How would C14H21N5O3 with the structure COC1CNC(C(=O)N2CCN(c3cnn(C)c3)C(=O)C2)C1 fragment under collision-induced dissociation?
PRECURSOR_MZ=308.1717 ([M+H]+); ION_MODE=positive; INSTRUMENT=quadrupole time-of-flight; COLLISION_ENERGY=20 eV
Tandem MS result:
peak_mz: [100.076,308.173,181.109,68.049,211.108]
abundance: [100,41,37,12,12]
label: ["C5H10NO+","C14H22N5O3+","C8H13N4O+","C4H6N+","C10H15N2O3+"]
CCS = 176.8
